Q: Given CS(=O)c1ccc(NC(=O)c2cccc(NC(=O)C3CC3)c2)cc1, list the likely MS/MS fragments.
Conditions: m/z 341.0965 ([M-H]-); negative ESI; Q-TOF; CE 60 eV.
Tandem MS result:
+++ (>30%) at m/z 134.0246 / 165.9974.
++ (5-30%) at m/z 78.0356 / 84.0461 / 90.0361 / 106.0299 / 138.0014 / 150.0021 / 159.0693 / 268.0305.
+ (<5%) at m/z 92.0508 / 139.0095.
Ion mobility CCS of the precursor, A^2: 192.3
